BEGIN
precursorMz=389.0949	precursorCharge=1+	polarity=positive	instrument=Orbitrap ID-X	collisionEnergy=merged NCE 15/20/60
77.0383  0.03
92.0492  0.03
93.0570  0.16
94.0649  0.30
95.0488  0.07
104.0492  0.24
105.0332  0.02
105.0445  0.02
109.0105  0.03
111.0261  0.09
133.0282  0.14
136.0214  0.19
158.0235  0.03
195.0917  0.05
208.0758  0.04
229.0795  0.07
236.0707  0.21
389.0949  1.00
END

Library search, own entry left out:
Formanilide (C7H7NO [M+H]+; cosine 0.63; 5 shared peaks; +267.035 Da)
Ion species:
[M+H]+
Candidate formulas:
C22H16N2O3S (-1.4 ppm), C14H18ClFN6O2S (-2.1 ppm), C17H19F2O6P (-2.9 ppm), C16H18ClF5O3 (+3.0 ppm); 92 CHNOPSFCl formulas within 5 ppm
MolecularFormula:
C22H16N2O3S
Annotation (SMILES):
O=C1c2ccccc2C2(O)N(c3ccccc3)C(=S)N(c3ccccc3)C12O
